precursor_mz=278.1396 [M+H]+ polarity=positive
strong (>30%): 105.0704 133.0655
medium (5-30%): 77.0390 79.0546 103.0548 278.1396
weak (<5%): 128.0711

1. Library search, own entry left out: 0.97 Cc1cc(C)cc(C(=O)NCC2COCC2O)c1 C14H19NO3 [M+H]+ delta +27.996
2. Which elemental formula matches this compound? C15H19NO4
3. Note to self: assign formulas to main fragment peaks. 133.0655 C9H9O+, 105.0704 C8H9+, 77.0390 C6H5+
4. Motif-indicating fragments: 77.0390 = phenyl
5. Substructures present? carboxylic acid, amide, benzene ring, morpholine
6. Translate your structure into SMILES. Cc1cc(C)cc(C(=O)N2CCOC(CC(=O)O)C2)c1
7. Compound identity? 2-[4-(3,5-dimethylbenzoyl)morpholin-2-yl]acetic acid
8. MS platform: Bruker timsTOF Pro 2
9. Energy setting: 20/40/60 eV combined
10. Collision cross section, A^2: 164.4
